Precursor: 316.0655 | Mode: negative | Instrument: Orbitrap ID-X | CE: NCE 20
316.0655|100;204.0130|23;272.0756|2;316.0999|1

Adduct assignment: [M-H]-
What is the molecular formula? C13H16FNO5S
Total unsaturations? 6
Groups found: carboxylic acid, methoxy, sulfonamide, benzene ring, aryl fluoride
Which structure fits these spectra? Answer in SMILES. COc1ccc(S(=O)(=O)NC2CCC(C(=O)O)C2)cc1F
